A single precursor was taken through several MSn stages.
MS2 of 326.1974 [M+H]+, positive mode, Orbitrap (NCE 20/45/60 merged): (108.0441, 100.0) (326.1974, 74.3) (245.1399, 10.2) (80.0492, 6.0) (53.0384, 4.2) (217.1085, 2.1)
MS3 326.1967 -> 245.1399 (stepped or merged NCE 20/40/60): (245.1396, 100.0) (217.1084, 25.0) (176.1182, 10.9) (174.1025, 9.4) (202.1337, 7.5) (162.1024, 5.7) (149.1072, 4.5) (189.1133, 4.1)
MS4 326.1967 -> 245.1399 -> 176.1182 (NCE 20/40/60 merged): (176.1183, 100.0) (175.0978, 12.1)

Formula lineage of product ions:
C18H24N5O+ -(C5H7N)-> C13H17N4O+ -(C3H3NO)-> C10H14N3+
- So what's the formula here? C18H23N5O
- Suggested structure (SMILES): Cn1cccc1C(=O)N1CCN(c2cc3c(nn2)CCCC3)CC1
